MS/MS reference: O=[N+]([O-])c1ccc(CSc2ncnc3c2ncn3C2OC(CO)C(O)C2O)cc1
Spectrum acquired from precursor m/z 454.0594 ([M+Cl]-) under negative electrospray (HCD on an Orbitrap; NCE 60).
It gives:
150.000/100(C5H2N4S-) 253.060/23 223.062/5 252.052/5 286.039/5
